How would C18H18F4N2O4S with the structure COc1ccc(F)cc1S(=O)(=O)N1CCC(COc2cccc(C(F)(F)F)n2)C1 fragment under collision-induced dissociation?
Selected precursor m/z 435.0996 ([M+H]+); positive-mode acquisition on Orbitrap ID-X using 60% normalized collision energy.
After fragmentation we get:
- DOMINANT (over 30%): 97.044 [C6H6F+]; 113.039 [C6H6FO+]; 207.012
- INTERMEDIATE (5 to 30%): 67.054 [C5H7+]; 81.033 [C5H5O+]; 82.065 [C5H8N+]; 83.073 [C5H9N+]; 95.049; 105.070; 123.035; 141.034; 189.001 [C7H6FO3S+]
